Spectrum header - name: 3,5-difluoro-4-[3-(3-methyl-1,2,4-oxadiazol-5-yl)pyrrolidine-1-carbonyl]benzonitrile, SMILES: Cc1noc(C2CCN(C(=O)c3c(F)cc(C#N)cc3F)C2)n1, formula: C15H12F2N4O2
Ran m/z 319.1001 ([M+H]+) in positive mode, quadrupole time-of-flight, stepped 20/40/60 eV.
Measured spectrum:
BIG PEAKS, > 30 %: [319.101 [C15H13F2N4O2+], 166.011 [C8H2F2NO+]]
MID-SIZE PEAKS, 5–30 %: [166.023, 138.016 [C7H2F2N+], 88.019]
